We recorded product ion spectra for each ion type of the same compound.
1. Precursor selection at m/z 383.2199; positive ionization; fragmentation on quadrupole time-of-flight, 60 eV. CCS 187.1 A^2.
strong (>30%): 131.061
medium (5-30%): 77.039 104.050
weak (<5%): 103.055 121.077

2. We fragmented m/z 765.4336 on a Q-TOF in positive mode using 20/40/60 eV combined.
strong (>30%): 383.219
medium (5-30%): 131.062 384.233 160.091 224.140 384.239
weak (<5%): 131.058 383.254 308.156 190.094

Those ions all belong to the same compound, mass 382.2126 from 383.2199 as [M+H]+, 382.2132 from 765.4336 as [2M+H]+.
Formula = C20H26N6O2
Fragments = from the [2M+H]+ precursor, 383.219 C20H27N6O2+, 224.140 C11H18N3O2+, 131.062 C8H7N2+
Smiles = COCCN1C(=O)CC(CNCc2cccc3cn[nH]c23)C1c1cnn(C)c1
